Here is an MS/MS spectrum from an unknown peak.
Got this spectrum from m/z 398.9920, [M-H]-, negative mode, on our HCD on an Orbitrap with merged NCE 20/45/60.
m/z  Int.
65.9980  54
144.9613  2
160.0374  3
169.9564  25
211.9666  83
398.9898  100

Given [M-H]-, one obtains M = 398.9920 + 1.0073 = 399.9993 Da.
Of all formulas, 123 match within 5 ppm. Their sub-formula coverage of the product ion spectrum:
C12H9ClN6O6S 0.0 ppm, 100%
C17H9Cl2F3N2O2 -0.1 ppm, 100%
C12H15Cl2N2O7P -0.3 ppm, 100%
C15H6Cl2N8O2 +0.5 ppm, 100%
Coverage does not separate C17H9Cl2F3N2O2 from C15H6Cl2N8O2; the formula is C17H9Cl2F3N2O2 (-0.1 ppm, RDBE 12).
Given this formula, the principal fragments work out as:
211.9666 C9H4Cl2NO-, loss of C8H4F3NO
65.9980 C3NO-, loss of C14H8Cl2F3NO
The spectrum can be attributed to TPC2-A1-N, C17H9Cl2F3N2O2, Clc1cc(Cl)cc(C(O)=C(C#N)C(=O)Nc2ccc(C(F)(F)F)cc2)c1.
